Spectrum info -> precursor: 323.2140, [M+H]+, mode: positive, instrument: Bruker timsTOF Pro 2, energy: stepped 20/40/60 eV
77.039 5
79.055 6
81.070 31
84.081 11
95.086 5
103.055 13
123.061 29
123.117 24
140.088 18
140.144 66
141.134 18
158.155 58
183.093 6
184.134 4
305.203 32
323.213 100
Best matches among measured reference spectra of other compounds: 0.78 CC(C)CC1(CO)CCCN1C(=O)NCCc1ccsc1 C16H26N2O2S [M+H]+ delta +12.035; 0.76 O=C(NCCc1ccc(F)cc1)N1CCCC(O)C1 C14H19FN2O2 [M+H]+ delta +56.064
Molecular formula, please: C18H27FN2O2
Inferred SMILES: CC(C)CC1(CO)CCCN1C(=O)NCCc1ccc(F)cc1
